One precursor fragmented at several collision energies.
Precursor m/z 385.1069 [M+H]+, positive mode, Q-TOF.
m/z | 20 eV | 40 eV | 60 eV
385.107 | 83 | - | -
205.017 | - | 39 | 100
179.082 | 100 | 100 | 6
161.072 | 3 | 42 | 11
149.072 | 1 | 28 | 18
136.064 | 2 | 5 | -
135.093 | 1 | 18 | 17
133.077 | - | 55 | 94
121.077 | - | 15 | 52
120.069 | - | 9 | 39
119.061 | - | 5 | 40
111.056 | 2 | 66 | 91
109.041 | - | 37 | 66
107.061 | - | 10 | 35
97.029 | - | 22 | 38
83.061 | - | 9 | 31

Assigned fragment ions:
205.017 C10H6ClN2O+, 149.072 C8H9N2O+, 135.093 C8H11N2+, 133.077 C8H9N2+, 121.077 C7H9N2+, 120.069 C7H8N2+, 119.061 C7H7N2+, 111.056 C5H7N2O+
What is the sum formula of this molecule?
C19H17ClN4O3
Structure, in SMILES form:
Cc1cc(Cl)cc2cc(-c3noc(C4CCOC4c4nccn4C)n3)oc12
